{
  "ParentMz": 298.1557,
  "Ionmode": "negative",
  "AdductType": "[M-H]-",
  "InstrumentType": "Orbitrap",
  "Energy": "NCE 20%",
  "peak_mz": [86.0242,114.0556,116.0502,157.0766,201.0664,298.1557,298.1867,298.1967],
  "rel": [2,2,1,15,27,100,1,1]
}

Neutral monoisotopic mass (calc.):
299.1634
Formula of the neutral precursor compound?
C17H21N3O2
Top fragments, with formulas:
157.0766 C10H9N2-
Which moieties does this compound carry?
amide; benzene ring; morpholine; pyrazole
Elucidated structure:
CCC1CN(C(=O)c2cc(Cc3ccccc3)[nH]n2)CCO1
